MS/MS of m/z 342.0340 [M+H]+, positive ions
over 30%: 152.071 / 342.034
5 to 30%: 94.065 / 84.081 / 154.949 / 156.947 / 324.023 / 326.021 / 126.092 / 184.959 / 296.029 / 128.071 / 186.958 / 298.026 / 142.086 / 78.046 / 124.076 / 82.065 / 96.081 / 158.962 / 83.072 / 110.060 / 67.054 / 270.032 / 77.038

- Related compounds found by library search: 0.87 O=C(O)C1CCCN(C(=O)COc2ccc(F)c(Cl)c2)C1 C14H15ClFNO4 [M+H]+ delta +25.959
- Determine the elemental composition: C14H16BrNO4
- Annotate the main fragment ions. 324.023 C14H15BrNO3+; 296.029 C13H15BrNO2+; 184.959 C7H6BrO+; 154.949 C6H4Br+; 152.071 C8H10NO2+; 126.092 C7H12NO+; 94.065 C6H8N+; 84.081 C5H10N+
- Diagnostic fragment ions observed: 84.081 = tetrahydropyridinium (piperidine type)
- Chemical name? 1-[2-(3-bromophenoxy)acetyl]piperidine-3-carboxylic acid
- Structure, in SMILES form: O=C(O)C1CCCN(C(=O)COc2cccc(Br)c2)C1
- Instrument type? Bruker timsTOF Pro 2
- Energy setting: stepped 20/40/60 eV
- Collision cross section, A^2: 171.2
